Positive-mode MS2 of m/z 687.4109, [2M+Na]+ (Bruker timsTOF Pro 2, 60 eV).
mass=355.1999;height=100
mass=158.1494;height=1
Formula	C19H28N2O3
